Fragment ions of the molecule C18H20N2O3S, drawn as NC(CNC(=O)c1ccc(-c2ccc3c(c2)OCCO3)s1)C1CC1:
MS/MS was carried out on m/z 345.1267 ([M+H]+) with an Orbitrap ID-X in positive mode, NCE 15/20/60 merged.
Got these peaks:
strong (>30%): 328.0999 [C18H18NO3S+] 245.0266 [C13H9O3S+] 217.0319 [C12H9O2S+] 173.0597
medium (5-30%): 345.1264 [C18H21N2O3S+] 189.0005 [C10H5O2S+]
weak (<5%): 67.0541 [C5H7+]
